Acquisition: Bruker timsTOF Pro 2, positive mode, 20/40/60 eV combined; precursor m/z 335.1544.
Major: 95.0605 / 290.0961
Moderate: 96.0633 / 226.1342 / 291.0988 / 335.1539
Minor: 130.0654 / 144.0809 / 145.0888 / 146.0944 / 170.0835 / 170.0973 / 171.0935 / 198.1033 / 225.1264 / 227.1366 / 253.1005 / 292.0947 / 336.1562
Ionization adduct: [M+H]+
Exact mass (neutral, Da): 334.1463
PRECURSOR_FORMULA: C16H23N4O2S+
Fragment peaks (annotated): 290.0961 C14H16N3O2S+; 226.1342 C14H16N3+; 95.0605 C5H7N2+
Ion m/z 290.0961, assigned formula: C14H16N3O2S+
What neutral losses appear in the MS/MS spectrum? C2H7N (dimethylamine or ethylamine) to 290.0961
Provide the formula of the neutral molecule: C16H22N4O2S
Compute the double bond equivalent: 8
Q: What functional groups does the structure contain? aniline nitrogen, sulfonamide, benzene ring, imidazole
Write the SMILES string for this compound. CN(C)S(=O)(=O)c1ccc2c(c1)N(Cc1nccn1C)CCC2
